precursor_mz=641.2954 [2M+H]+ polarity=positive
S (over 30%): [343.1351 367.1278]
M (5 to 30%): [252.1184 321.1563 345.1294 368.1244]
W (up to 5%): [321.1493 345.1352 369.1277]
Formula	C16H18F2N4O
Precursor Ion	C32H37F4N8O2+
Rdbe	9
Instrument	Bruker timsTOF Pro 2
Collision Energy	20/40/60 eV combined
Ccs	235.5
